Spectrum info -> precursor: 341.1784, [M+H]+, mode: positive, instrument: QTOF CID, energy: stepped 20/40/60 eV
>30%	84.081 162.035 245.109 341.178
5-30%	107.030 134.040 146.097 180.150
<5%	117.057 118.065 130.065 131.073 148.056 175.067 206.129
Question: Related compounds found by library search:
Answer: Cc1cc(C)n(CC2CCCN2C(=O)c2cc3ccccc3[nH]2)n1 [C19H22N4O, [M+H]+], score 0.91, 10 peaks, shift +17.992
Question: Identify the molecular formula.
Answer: C19H21FN4O
Question: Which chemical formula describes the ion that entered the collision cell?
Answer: C19H22FN4O+
Question: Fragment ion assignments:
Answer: 245.109 C14H14FN2O+, 162.035 C9H5FNO+, 84.081 C5H10N+
Question: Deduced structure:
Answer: C1CCN(C(=O)c2cc3cc(F)ccc3[nH]2)C1Cn1nc(C)cc1C
Question: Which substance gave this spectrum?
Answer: 2-{2-[(3,5-dimethyl-1H-pyrazol-1-yl)methyl]pyrrolidine-1-carbonyl}-5-fluoro-1H-indole
